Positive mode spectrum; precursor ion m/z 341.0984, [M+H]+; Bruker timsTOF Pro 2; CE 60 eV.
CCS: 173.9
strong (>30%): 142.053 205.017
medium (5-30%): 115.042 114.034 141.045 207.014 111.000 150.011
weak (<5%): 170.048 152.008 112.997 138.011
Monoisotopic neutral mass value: 340.0902. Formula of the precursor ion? C15H16ClF2N4O+. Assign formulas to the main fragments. 205.017 C10H6ClN2O+, 141.045 C9H5N2+, 111.000 C6H4Cl+. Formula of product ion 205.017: C10H6ClN2O+. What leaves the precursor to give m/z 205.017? C5H10F2N2. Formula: C15H15ClF2N4O. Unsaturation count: 9. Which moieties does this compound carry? amide; secondary amine; benzene ring; piperazine; pyrazole; aryl chloride. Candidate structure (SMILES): O=C(c1ccn(-c2ccccc2Cl)n1)N1CCNCC1C(F)F.
